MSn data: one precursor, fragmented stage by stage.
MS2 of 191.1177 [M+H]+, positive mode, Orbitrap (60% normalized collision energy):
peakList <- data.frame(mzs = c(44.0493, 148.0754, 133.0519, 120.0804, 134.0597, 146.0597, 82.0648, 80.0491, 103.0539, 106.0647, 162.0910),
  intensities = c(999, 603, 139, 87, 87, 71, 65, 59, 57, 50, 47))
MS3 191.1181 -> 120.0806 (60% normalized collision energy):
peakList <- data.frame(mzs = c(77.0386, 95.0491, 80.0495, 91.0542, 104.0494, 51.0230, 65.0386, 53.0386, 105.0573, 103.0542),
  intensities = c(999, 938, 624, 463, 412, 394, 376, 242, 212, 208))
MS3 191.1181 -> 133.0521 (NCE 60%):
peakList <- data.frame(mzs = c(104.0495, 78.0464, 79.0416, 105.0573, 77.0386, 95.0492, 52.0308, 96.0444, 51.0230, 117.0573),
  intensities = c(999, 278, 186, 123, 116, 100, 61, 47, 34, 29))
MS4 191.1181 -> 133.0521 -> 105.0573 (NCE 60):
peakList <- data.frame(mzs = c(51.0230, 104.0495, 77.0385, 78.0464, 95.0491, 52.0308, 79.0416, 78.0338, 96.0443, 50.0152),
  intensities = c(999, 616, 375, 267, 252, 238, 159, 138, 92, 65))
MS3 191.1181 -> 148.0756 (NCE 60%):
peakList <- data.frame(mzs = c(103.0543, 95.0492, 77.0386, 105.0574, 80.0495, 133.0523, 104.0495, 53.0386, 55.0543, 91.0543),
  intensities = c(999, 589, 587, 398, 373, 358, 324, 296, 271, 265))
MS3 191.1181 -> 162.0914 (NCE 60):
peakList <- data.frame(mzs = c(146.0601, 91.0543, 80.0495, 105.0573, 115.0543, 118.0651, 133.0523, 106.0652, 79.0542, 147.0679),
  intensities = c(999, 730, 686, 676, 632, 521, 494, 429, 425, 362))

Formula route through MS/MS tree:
C11H15N2O+ -(C3H5NO)-> C8H10N+
C11H15N2O+ -(C3H8N)-> C8H7NO+ -(CO)-> C7H7N+
C11H15N2O+ -(C2H5N)-> C9H10NO+
C11H15N2O+ -(CH3N)-> C10H12NO+
1. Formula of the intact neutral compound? C11H14N2O
2. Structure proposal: O=c1cccc2n1CC1CNCC2C1
3. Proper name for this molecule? Cytisine
4. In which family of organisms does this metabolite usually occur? Fabaceae
